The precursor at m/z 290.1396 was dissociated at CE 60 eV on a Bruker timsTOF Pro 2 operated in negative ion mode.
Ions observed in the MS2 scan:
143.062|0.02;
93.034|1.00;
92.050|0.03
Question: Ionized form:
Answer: [M-H]-
Question: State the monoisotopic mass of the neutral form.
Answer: 291.1471
Question: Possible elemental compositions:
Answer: C16H21NO4 (-0.6 ppm), C17H22FNS (+4.0 ppm), C9H18F5N5 (-4.7 ppm), C7H20F3N7S (+5.4 ppm); 16 CHNOPSFCl formulas within 10 ppm
Question: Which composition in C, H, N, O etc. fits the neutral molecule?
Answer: C16H21NO4
Question: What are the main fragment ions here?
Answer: 93.034 C6H5O-
Question: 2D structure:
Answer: C(C(=O)O)C1CCCN(C(=O)COc2ccccc2)CC1
Question: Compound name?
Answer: 2-[1-(2-phenoxyacetyl)azepan-4-yl]acetic acid
